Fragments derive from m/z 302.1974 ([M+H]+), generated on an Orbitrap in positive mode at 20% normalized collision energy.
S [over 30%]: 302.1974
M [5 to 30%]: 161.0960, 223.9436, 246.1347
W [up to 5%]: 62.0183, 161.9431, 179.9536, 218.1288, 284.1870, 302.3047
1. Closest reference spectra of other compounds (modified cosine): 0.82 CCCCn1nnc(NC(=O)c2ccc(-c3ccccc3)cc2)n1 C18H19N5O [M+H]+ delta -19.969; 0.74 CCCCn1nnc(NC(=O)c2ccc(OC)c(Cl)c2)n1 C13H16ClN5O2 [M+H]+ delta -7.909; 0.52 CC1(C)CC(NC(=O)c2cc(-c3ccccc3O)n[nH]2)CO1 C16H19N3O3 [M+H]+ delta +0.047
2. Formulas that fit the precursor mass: C16H23N5O (-0.5 ppm), C16H31NS2 (+1.1 ppm), C8H25ClFN9 (-1.4 ppm), C11H23F4N5 (+3.9 ppm); 6 CHNOPSFCl formulas within 5 ppm
3. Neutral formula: C16H23N5O
4. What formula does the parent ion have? C16H24N5O+
5. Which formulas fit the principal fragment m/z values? 284.1870 C16H22N5+; 246.1347 C12H16N5O+; 161.0960 C11H13O+
6. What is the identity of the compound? 4-tert-butyl-N-(2-butyl-2H-tetrazol-5-yl)benzamide
7. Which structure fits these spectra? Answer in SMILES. CCCCn1nnc(NC(=O)c2ccc(C(C)(C)C)cc2)n1
